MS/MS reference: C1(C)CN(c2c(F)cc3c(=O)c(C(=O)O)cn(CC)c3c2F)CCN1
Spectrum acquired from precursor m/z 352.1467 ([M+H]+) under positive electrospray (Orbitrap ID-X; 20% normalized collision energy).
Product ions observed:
strong (>30%): 265.1153 [C14H15F2N2O+] 308.1579 [C16H20F2N3O+] 352.1476 [C17H20F2N3O3+]
medium (5-30%): 251.0995 [C13H13F2N2O+] 288.1516
weak (<5%): 44.0494 [C2H6N+] 225.0838 [C11H11F2N2O+] 291.1312 [C16H17F2N2O+]
